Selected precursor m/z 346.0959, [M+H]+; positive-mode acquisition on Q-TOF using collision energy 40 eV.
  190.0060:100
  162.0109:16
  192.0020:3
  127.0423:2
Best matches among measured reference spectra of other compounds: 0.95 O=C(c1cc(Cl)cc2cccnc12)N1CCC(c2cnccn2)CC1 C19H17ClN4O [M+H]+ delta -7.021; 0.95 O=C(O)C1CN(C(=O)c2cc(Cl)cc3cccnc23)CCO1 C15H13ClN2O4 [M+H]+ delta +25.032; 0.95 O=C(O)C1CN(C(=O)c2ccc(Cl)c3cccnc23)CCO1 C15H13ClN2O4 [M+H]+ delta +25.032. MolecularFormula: C17H16ClN3O3. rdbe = 11. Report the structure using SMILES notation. O=C1COC2CCN(C(=O)c3cc(Cl)cc4cccnc34)CC2N1.
